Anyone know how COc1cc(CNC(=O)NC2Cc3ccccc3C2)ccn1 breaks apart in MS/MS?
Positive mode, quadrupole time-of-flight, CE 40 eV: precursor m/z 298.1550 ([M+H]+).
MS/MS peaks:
x <- c(110.0605, 117.0704, 123.0674, 133.0400, 137.0714, 150.0428, 165.0662)
height <- c(29, 44, 67, 136, 50, 42, 1000)
CCS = 178.7
